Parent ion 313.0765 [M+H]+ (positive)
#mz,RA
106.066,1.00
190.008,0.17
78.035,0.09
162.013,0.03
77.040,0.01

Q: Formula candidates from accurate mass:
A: C10H15F2N2O5P (+1.8 ppm), C15H12N4O2S (+3.6 ppm), C11H12N4O7 (-4.4 ppm); 74 CHNOPSFCl formulas within 10 ppm
Q: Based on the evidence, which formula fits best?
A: C15H12N4O2S
Q: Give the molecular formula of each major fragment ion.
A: 190.008 C8H4N3OS+; 162.013 C7H4N3S+; 106.066 C7H8N+; 78.035 C5H4N+
Q: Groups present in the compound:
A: ester; pyridine; thiazole
Q: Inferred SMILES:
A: CC(OC(=O)c1csc(-c2cnccn2)n1)c1ccccn1
Q: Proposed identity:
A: 1-(pyridin-2-yl)ethyl 2-(pyrazin-2-yl)-1,3-thiazole-4-carboxylate
Q: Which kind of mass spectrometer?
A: Bruker timsTOF Pro 2
Q: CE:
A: 40 eV
Q: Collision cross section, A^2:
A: 168.3
